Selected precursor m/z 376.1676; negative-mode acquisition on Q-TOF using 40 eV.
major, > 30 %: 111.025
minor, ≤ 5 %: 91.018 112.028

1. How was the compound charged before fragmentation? [M+HCOO]-
2. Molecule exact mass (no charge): 331.1696
3. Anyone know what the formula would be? C18H22FN3O2
4. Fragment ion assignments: 111.025 C6H4FO-
5. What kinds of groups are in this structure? urea; benzene ring; pyridine; aryl fluoride
6. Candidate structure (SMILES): c1(F)ccccc1OCC(C)NC(=O)NC(CC)c1ccncc1
